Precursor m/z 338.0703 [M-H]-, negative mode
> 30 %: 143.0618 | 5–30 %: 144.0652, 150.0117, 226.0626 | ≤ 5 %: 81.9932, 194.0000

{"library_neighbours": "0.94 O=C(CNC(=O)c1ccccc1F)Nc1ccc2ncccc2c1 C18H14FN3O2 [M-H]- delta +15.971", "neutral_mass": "339.0775", "candidate_formulas": "C18H14ClN3O2 (+0.4 ppm), C8H12ClF2N9O2 (+1.5 ppm), C15H14FNO7 (+6.3 ppm), C16H13ClF3N3 (+7.6 ppm); 87 CHNOPSFCl formulas within 10 ppm", "formula": "C18H14ClN3O2", "fragments": "226.0626 C12H8N3O2-, 150.0117 C8H5ClN-, 143.0618 C9H7N2-", "smiles": "O=C(CNC(=O)c1ccccc1Cl)Nc1ccc2ncccc2c1", "instrument": "Bruker timsTOF Pro 2", "collision_energy": "40 eV", "ccs": "185.1"}
